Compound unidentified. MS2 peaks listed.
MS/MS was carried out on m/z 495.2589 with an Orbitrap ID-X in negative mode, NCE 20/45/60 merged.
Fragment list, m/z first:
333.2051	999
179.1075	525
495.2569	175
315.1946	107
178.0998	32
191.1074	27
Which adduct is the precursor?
[M-H]-
Top-ranked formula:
C26H40O9
Translate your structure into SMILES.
C1(Oc2c(C(C)C)cc3c(c2O)CC2(O)CCC(O)C(C)(C)C2CC3)OC(CO)C(O)C(O)C1O
